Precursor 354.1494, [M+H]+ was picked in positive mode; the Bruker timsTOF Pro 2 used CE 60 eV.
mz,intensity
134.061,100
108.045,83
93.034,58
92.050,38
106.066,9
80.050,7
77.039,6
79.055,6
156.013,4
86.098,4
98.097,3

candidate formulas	C18H25Cl2N3 (-1.2 ppm), C16H23N3O4S (+3.4 ppm), C8H19F4N7O4 (-3.8 ppm), C14H25F2N3OS2 (+4.0 ppm), C16H26ClF2NOS (+8.4 ppm); 63 CHNOPSFCl formulas within 10 ppm
formula	C16H23N3O4S
fragments	134.061 C8H8NO+, 108.045 C6H6NO+, 93.034 C6H5O+
rdbe	7
smiles	CC(=O)Nc1ccc(S(=O)(=O)N(C)CC(=O)N2CCCCC2)cc1
